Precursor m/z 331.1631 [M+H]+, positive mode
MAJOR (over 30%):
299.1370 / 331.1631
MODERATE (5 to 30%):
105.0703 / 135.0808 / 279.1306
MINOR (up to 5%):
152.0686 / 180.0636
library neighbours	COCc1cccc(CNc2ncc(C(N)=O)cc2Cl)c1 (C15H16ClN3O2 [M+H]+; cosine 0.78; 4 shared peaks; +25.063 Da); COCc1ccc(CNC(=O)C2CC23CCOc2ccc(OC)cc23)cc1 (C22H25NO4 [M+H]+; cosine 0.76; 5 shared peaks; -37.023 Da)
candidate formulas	C16H21F3N2O2 (+0.9 ppm), C13H22N4O6 (+5.7 ppm), C22H19FN2 (+7.9 ppm), C12H26O10 (+9.8 ppm); 46 CHNOPSFCl formulas within 10 ppm
formula	C16H21F3N2O2
fragments	299.1370 C15H18F3N2O+; 279.1306 C15H17F2N2O+; 135.0808 C9H11O+; 105.0703 C8H9+
smiles	C1(C(=O)NCc2cccc(COC)c2)CN(C)CC1C(F)(F)F
instrument	Bruker timsTOF Pro 2
collision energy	20 eV
ccs	170.3
